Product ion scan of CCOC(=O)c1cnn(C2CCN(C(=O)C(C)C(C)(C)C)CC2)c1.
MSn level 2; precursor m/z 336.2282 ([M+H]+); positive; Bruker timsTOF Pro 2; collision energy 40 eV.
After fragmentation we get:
moz=84.081, y=100, ion=C5H10N+;
moz=85.102, y=59, ion=C6H13+;
moz=224.140, y=17, ion=C11H18N3O2+
Ion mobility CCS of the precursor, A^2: 190.6
